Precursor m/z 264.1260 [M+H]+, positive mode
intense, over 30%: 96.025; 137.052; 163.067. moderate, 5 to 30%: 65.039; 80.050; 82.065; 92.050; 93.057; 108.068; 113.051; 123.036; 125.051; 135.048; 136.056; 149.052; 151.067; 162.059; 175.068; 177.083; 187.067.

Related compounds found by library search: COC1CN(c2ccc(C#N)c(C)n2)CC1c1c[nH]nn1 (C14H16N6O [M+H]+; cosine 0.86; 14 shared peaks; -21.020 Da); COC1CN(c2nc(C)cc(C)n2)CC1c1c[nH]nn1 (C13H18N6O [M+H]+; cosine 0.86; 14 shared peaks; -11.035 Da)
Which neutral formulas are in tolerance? C12H14FN5O (+1.8 ppm), C10H19FN3O2P (-4.4 ppm), C11H19ClFN3O (-5.1 ppm), C15H13N5 (+6.2 ppm), C12H17N5S (-6.6 ppm); 14 CHNOPSFCl formulas within 10 ppm
What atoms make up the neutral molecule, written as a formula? C12H14FN5O
Assign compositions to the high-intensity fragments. 175.068 C10H8FN2+; 163.067 C9H8FN2+; 137.052 C7H6FN2+; 136.056 C8H7FN+; 125.051 C6H6FN2+; 96.025 C5H3FN+; 82.065 C5H8N+; 80.050 C5H6N+
Report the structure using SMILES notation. COC1CN(c2ncccc2F)CC1c1c[nH]nn1
Which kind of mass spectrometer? Bruker timsTOF Pro 2
Which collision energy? 40 eV
CCS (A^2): 154.8
